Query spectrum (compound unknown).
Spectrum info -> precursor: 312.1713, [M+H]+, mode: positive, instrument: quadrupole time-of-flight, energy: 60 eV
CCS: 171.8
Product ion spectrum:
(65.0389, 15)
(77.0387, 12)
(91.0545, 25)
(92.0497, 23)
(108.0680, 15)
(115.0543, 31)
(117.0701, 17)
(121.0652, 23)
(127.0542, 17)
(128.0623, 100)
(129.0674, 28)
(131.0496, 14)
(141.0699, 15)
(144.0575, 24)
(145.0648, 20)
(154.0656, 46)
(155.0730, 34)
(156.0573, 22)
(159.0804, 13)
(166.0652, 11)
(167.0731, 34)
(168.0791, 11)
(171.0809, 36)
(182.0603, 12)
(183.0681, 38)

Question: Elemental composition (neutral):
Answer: C18H21N3O2
Question: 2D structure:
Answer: COc1ccc(C2CCCN2C(=O)c2ccnc(CN)c2)cc1
